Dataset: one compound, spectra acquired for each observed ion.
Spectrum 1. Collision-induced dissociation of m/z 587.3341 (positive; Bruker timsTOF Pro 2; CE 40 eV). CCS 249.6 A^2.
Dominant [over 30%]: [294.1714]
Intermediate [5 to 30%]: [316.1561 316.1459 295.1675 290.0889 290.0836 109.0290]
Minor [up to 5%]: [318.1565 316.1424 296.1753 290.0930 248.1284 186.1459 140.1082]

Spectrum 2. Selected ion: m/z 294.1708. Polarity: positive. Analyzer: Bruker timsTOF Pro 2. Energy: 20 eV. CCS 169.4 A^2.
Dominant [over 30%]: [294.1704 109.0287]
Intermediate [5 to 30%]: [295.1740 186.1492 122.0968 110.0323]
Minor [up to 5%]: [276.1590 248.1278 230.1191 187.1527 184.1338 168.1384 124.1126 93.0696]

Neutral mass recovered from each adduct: 293.1634 from 587.3341 as [2M+H]+; 293.1635 from 294.1708 as [M+H]+.
Formula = C16H23NO4
Fragments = from the [2M+H]+ precursor, 294.1714 C16H24NO4+, 248.1284 C14H18NO3+, 140.1082 C8H14NO+, 109.0290 C6H5O2+
Smiles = CCOC1CC(O)C12CCN(C(=O)c1ccoc1C)CC2
